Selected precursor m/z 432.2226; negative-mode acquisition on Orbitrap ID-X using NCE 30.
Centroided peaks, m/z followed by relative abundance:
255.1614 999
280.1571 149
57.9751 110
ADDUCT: [M-H]-
FORMULA: C25H31N5S
PRECURSOR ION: C25H30N5S-
GROUPS: tertiary amine, aniline nitrogen, benzene ring, pyridine, piperazine
NAME: 3-[4-METHYL-2-(4-METHYLPIPERAZIN-1-YL)QUINOLIN-6-YL]-1-[2-(3-METHYLPHENYL)ETHYL]THIOUREA
SMILES: Cc1cccc(CCNC(=S)Nc2ccc3nc(N4CCN(C)CC4)cc(C)c3c2)c1
